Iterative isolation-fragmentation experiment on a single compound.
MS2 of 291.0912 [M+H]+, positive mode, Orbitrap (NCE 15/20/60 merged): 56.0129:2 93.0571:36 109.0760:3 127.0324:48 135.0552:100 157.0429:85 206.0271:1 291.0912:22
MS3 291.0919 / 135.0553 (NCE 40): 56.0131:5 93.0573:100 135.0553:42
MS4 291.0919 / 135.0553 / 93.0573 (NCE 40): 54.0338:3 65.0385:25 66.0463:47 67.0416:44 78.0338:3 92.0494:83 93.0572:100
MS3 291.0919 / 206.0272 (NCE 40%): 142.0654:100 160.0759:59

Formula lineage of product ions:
C13H15N4O2S+, minus C6H8N2OS gives C7H7N2O+, minus CNO gives C6H7N+
FORMULA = C13H14N4O2S
SMILES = N(C(=O)NCc1cccnc1)c1nc2c(s1)COCC2
